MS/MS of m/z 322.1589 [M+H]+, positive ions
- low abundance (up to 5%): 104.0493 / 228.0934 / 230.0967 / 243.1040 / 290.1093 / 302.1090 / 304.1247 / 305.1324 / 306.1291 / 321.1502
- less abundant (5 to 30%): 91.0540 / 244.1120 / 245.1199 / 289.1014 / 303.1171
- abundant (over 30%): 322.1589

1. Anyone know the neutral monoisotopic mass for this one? 321.1517
2. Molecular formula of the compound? C24H19N
3. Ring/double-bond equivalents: 16
4. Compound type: Benzene and substituted derivatives
5. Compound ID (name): 2,4,6-Triphenylaniline
6. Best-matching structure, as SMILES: Nc1c(-c2ccccc2)cc(-c2ccccc2)cc1-c1ccccc1
7. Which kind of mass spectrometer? Orbitrap ID-X
8. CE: stepped or merged NCE 20/60
